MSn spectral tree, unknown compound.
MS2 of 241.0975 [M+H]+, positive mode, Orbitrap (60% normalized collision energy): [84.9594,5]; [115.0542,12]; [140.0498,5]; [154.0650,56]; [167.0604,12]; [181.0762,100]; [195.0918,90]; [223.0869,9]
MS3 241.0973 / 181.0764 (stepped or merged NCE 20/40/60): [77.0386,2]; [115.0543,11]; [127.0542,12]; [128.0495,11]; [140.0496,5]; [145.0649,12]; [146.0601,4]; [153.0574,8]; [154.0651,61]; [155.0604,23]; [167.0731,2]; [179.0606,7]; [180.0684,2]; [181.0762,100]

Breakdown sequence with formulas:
C14H13N2O2+, minus C2H4O2 gives C12H9N2+
formula	C14H12N2O2
np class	Alkaloids > Tryptophan alkaloids > Carboline alkaloids
smiles	O=C(O)CCc1nccc2c1[nH]c1ccccc12
name	3-(9H-pyrido(3,4-b)indol-1-yl)propanoic acid
reported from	Picrasma quassioides, Eurycoma longifolia, Aerva lanata, Eurycoma harmandiana and others
